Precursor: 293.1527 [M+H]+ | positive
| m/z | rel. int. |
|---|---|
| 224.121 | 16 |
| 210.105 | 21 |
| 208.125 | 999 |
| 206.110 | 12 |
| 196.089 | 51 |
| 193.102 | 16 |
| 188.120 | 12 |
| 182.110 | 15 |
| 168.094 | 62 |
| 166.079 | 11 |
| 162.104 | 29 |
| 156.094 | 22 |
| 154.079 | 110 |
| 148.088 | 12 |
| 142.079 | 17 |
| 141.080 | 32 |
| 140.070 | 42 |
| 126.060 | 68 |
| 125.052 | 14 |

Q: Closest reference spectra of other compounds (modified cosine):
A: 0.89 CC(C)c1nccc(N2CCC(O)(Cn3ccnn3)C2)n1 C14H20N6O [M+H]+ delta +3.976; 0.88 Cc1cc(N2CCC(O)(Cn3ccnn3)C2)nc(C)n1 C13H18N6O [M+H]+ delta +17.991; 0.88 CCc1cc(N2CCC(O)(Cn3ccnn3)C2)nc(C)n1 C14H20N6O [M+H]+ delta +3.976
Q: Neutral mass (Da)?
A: 292.1448
Q: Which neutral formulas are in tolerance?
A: C15H20F4O (+1.4 ppm), C13H17FN6O (+2.2 ppm), C12H22ClFN4O (-4.1 ppm), C18H19F3 (+5.3 ppm), C12H21FN2O5 (+6.8 ppm); 24 CHNOPSFCl formulas within 10 ppm
Q: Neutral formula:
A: C13H17FN6O
Q: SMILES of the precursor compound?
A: CCc1ncnc(N2CCC(O)(Cn3ccnn3)C2)c1F
Q: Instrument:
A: Bruker timsTOF Pro 2
Q: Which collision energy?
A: 40 eV
Q: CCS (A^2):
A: 162.9
